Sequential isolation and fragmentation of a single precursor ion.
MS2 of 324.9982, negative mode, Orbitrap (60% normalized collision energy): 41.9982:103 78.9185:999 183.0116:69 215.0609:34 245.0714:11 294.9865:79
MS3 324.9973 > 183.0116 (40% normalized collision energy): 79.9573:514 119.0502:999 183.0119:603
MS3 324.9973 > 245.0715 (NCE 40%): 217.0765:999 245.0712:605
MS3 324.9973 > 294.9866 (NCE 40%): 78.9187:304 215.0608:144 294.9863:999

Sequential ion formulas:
C16H10BrN2O- -(BrH)-> C16H9N2O-
C16H10BrN2O- -(CH2O)-> C15H8BrN2-
ADDUCT	[M-H]-
FORMULA	C16H11BrN2O
CLASS	Organoheterocyclic compounds > Benzazepines
SMILES	O=C1Cc2c([nH]c3ccc(Br)cc23)-c2ccccc2N1
NAME	kenpaullone
